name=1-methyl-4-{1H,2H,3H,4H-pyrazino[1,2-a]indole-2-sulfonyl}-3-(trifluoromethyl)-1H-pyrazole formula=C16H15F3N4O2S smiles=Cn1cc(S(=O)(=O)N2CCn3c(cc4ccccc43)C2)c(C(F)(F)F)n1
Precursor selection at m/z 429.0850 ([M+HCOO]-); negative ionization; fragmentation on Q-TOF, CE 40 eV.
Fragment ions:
149.033:100 212.993:15 369.069:10
